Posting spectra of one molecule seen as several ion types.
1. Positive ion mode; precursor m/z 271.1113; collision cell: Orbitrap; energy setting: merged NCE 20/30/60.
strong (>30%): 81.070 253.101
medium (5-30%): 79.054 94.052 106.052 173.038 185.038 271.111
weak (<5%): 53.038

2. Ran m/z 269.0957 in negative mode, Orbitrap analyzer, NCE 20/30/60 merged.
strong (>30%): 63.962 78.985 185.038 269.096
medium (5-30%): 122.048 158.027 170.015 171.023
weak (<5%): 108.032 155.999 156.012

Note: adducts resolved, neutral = 270.1040 from 271.1113 as [M+H]+, 270.1030 from 269.0957 as [M-H]-.
{"formula": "C12H18N2O3S", "fragments": "from the [M+H]+ precursor, 253.101 C12H17N2O2S+, 173.038 C6H9N2O2S+, 94.052 C5H6N2+, 81.070 C6H9+, 79.054 C6H7+", "smiles": "S(C)(=O)(=O)c1ccc(NCC2(O)CCCC2)nc1"}
